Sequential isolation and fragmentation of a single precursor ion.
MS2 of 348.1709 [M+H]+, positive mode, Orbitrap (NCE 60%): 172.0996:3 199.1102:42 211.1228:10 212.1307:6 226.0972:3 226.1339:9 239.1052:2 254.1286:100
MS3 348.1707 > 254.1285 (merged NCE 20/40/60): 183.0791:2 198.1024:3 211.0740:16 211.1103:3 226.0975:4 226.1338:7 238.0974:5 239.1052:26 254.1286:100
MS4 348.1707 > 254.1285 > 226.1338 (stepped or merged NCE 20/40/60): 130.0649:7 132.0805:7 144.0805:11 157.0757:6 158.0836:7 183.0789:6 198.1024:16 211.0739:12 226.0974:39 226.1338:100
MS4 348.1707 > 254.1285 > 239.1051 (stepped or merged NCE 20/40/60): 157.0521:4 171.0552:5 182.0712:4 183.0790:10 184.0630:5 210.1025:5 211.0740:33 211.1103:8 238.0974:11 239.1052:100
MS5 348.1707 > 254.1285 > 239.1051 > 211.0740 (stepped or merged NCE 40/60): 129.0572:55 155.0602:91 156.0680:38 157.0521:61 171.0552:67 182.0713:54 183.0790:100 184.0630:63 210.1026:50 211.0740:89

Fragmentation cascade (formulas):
C21H22N3O2+ -(C6H6O)-> C15H16N3O+ -(CO)-> C14H16N3+
C21H22N3O2+ -(C6H6O)-> C15H16N3O+ -(CH3)-> C14H13N3O+ -(C2H4)-> C12H9N3O+
{"formula": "C21H21N3O2", "smiles": "CC(Oc1ccccc1)C(=O)Nc1cccc(-c2cnc3n2CCC3)c1"}
